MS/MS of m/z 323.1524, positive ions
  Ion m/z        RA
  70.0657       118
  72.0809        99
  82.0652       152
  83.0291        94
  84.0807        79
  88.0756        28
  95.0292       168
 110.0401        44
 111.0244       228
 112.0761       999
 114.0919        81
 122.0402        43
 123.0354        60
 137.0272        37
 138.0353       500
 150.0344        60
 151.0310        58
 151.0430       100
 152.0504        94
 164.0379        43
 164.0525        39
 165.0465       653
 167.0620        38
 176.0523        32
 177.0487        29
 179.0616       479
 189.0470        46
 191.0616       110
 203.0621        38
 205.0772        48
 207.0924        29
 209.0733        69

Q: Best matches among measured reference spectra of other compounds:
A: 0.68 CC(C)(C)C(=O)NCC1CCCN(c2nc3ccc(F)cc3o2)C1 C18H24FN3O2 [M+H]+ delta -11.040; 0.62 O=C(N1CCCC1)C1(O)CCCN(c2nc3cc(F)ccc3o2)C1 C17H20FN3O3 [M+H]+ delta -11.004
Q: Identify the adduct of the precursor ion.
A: [M+H]+
Q: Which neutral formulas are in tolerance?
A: C16H23N2O3P (+1.5 ppm), C15H19FN4O3 (+3.1 ppm), C23H18N2 (-5.8 ppm), C12H23FN4O3S (-7.3 ppm), C14H27ClN2O2S (-9.5 ppm); 38 CHNOPSFCl formulas within 10 ppm
Q: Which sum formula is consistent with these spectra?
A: C15H19FN4O3
Q: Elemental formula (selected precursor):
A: C15H20FN4O3+
Q: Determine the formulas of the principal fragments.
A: 191.0616 C10H8FN2O+, 179.0616 C9H8FN2O+, 165.0465 C8H6FN2O+, 138.0353 C7H5FNO+, 112.0761 C6H10NO+, 82.0652 C5H8N+, 72.0809 C4H10N+, 70.0657 C4H8N+
Q: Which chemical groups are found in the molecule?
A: amide, tertiary amine, benzene ring, morpholine, aryl fluoride
Q: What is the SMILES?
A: CN1CCOC(CN(CC(N)=O)c2nc3cc(F)ccc3o2)C1
Q: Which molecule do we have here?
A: 2-[(5-fluoro-1,3-benzoxazol-2-yl)[(4-methylmorpholin-2-yl)methyl]amino]acetamide
Q: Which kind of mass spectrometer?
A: Bruker timsTOF Pro 2
Q: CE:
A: 60 eV
Q: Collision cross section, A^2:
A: 169.9
